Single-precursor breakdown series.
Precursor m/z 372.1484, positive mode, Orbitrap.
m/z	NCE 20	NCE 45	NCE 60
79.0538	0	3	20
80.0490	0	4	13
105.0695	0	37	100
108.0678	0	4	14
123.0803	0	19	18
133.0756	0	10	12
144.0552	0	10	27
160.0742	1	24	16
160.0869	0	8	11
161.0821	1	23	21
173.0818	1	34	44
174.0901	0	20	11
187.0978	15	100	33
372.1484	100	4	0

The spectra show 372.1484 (C18H22N5O2S+) as the strongest signal at low energy, with 105.0695 (C8H9+) taking its place at high energy.
{"adduct": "[M+H]+", "formula": "C18H21N5O2S", "smiles": "Cc1ccc(C)c(S(=O)(=O)NCCNc2ccc(-n3cccc3)nn2)c1"}
